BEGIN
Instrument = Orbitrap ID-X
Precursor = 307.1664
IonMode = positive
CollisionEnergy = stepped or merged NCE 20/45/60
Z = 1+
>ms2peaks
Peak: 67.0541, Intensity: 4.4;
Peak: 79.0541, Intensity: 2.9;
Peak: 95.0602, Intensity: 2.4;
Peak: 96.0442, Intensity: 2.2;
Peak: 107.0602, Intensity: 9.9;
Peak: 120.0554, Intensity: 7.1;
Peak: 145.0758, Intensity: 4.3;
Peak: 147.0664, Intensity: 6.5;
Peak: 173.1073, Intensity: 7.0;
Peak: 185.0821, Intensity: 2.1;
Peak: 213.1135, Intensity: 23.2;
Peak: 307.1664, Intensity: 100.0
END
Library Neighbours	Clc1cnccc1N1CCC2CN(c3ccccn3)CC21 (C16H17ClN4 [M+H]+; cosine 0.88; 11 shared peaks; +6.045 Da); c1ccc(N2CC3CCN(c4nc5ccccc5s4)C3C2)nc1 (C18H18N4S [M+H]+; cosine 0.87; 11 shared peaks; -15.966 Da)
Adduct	[M+H]+
Candidate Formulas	C9H19F5N6 (0.0 ppm), C17H18N6 (-0.6 ppm), C19H21F3 (-1.3 ppm), C14H27O5P (-1.6 ppm), C16H22N2O4 (+3.8 ppm); 12 CHNOPSFCl formulas within 5 ppm
Formula	C17H18N6
Name	2-(1-{imidazo[1,2-b]pyridazin-6-yl}-octahydropyrrolo[3,4-b]pyrrol-5-yl)pyridine
Smiles	n1c(N2CCC3CN(c4ccccn4)CC32)ccc2nccn12
